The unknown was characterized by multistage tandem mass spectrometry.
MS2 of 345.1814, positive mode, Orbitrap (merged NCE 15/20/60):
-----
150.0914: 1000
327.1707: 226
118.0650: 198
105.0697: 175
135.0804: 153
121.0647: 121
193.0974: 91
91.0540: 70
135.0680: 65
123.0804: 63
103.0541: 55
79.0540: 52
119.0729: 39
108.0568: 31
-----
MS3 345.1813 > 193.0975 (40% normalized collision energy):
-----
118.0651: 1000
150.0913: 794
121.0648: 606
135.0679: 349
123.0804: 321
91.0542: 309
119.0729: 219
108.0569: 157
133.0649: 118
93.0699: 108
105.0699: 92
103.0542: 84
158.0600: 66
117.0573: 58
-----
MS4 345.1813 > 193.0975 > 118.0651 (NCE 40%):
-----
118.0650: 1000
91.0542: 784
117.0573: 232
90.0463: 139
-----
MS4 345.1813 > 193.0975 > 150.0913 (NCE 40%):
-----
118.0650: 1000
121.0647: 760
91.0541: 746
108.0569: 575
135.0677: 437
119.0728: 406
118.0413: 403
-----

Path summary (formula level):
C19H25N2O4+ -(C9H12O2)-> C10H13N2O2+ -(C2H5NO2)-> C8H8N+
C19H25N2O4+ -(C9H12O2)-> C10H13N2O2+ -(CHNO)-> C9H12NO+
{"adduct": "[M+H]+", "formula": "C19H24N2O4", "smiles": "COc1cccc(C(O)CNC(=O)NC(C)c2cccc(OC)c2)c1"}
